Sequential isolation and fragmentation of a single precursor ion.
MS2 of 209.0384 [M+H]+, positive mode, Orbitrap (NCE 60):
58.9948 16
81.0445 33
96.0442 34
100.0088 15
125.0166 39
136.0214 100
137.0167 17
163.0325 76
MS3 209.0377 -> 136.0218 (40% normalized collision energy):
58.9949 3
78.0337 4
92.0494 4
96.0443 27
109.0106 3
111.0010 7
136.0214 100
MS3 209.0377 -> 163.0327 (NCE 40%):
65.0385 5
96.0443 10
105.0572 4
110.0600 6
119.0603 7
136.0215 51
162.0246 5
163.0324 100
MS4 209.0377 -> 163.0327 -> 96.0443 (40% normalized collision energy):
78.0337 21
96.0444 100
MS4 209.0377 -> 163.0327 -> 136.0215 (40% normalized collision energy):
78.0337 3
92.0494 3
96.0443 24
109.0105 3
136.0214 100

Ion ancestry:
C9H9N2O2S+ -(CH2O2)-> C8H7N2S+ -(CHN)-> C7H6NS+
FORMULA	C9H8N2O2S
SMILES	O=C(O)c1c(C2CC2)nc2sccn12
